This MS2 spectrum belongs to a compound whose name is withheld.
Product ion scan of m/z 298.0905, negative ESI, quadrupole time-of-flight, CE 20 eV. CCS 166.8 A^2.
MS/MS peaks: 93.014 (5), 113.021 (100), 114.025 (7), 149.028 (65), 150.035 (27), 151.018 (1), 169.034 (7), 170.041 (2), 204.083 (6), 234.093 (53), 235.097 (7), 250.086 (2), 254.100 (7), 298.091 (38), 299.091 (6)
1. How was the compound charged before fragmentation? [M-H]-
2. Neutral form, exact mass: 299.0969
3. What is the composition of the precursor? C14H14F2NO4-
4. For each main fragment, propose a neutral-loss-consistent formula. 234.093 C13H13FNO2-; 149.028 C8H4FNO-; 113.021 C6H3F2-
5. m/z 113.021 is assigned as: C6H3F2-
6. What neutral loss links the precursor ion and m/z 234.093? CHFO2
7. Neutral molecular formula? C14H15F2NO4
8. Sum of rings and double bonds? 7
9. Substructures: carboxylic acid, amide, benzene ring, aryl fluoride
10. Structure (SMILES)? O=C(O)CN(C(=O)c1cc(F)ccc1F)C1CCOCC1
